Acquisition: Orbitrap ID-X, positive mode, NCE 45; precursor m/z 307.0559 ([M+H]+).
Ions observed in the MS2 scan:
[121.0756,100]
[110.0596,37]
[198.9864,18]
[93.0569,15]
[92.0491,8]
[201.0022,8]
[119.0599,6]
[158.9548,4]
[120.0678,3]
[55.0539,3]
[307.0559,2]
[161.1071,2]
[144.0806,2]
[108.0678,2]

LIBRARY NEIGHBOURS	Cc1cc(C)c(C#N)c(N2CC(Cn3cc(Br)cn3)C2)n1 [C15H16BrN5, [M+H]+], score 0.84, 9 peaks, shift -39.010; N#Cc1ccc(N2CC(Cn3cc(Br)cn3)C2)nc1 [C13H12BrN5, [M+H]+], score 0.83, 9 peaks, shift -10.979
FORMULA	C13H15BrN4
FRAGMENTS	201.0022 C7H10BrN2+, 198.9864 C7H8BrN2+, 158.9548 C4H4BrN2+, 121.0756 C7H9N2+, 119.0599 C7H7N2+, 93.0569 C6H7N+, 92.0491 C6H6N+
SMILES	c1(Br)cnn(CC2CN(Cc3ccccn3)C2)c1
